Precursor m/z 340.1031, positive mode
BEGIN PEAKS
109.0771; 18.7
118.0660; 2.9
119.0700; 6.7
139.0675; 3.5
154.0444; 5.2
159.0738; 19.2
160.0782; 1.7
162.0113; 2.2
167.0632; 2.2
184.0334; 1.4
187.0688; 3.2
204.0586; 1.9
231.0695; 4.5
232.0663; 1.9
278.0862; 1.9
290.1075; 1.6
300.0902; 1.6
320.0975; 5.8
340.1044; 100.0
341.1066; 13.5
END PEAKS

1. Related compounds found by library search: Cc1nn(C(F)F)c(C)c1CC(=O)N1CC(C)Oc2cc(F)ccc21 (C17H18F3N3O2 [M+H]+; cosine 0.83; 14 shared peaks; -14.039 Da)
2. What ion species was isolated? [M+H]+
3. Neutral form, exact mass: 339.0950
4. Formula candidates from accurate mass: C16H16ClF2N3O (+2.4 ppm), C15H18ClN3O4 (-8.1 ppm), C10H21Cl2F2N3O3 (+8.9 ppm); 72 CHNOPSFCl formulas within 10 ppm
5. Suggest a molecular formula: C16H16ClF2N3O
6. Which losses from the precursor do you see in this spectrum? FH (hydrogen fluoride) to 320.0975
7. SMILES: Cc1nn(C(F)F)c(C)c1CC(=O)N1CCc2c(Cl)cccc21
8. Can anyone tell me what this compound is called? 1-(4-chloro-2,3-dihydro-1H-indol-1-yl)-2-[1-(difluoromethyl)-3,5-dimethyl-1H-pyrazol-4-yl]ethan-1-one
9. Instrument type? Bruker timsTOF Pro 2
10. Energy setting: 20/40/60 eV combined
11. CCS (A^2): 181.9
